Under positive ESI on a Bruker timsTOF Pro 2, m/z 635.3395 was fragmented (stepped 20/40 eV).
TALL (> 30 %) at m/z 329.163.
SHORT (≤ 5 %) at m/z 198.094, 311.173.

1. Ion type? [2M+Na]+
2. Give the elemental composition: C17H23FN2O2
3. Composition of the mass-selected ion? C34H46F2N4NaO4+
